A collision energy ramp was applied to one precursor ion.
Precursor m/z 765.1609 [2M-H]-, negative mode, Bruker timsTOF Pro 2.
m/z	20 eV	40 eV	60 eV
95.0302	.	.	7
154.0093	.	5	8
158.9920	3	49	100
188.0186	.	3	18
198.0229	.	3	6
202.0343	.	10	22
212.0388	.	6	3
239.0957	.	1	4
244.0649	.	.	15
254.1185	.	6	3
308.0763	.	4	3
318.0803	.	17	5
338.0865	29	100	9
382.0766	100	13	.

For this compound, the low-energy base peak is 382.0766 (C17H17FNO6S-) and the high-energy base peak is 158.9920 (C6H4FO2S-).
Question: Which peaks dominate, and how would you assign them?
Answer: 382.0766 C17H17FNO6S-; 338.0865 C16H17FNO4S-; 244.0649 C10H14NO4S-; 202.0343 C8H9FNO2S-; 188.0186 C7H7FNO2S-; 158.9920 C6H4FO2S-
Question: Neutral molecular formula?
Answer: C17H18FNO6S
Question: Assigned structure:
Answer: COc1ccc(CN(C)S(=O)(=O)c2ccc(F)c(C(=O)O)c2)cc1OC
